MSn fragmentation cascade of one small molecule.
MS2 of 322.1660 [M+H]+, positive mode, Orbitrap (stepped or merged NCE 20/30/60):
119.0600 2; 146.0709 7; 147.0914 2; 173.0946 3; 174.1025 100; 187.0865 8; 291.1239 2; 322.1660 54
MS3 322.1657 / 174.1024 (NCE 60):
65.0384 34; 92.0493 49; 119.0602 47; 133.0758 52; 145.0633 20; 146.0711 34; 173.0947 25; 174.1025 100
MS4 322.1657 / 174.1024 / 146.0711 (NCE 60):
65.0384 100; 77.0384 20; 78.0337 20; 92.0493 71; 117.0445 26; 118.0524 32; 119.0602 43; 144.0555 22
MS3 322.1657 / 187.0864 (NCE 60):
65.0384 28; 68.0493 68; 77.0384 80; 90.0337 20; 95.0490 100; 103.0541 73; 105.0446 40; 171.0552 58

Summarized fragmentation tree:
C18H20N5O+, minus C8H8N2O gives C10H12N3+, minus C2H4 gives C8H8N3+
C18H20N5O+, minus C7H9N3 gives C11H11N2O+
Formula: C18H19N5O
Smiles: c1(N2CC(N(C)c3nc4ccccc4o3)C2)cc2c(nn1)CCC2
Name: N-(1-{5H,6H,7H-cyclopenta[c]pyridazin-3-yl}azetidin-3-yl)-N-methyl-1,3-benzoxazol-2-amine
